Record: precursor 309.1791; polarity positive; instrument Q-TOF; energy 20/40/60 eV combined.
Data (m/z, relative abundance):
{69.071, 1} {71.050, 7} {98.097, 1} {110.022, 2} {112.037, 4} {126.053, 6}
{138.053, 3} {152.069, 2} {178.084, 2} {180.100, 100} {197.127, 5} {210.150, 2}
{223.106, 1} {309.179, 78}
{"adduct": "[M+H]+", "formula": "C14H23F3N2O2", "smiles": "C1CN(CC(F)(F)F)CCC1CNC(=O)CC1CCCO1"}
